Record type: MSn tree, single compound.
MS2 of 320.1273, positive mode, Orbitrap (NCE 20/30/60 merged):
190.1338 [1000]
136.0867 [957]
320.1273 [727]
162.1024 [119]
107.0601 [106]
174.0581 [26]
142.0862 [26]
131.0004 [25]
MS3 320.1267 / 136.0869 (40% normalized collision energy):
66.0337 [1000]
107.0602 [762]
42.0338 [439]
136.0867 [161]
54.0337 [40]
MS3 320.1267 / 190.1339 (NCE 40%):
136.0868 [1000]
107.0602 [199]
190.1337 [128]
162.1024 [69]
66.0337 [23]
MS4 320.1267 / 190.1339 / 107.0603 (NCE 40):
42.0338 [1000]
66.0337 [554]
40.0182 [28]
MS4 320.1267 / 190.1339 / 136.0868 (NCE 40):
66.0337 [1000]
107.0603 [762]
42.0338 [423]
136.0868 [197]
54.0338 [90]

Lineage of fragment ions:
C15H19ClN5O+, minus C8H9ClN2O gives C7H10N3+
C15H19ClN5O+, minus C4H3ClN2O gives C11H16N3+, minus C5H9N gives C6H7N2+
C15H19ClN5O+, minus C4H3ClN2O gives C11H16N3+, minus C4H6 gives C7H10N3+
adduct	[M+H]+
formula	C15H18ClN5O
smiles	Cc1cc(N2CCC(Oc3ncc(Cl)cn3)CC2)nc(C)n1
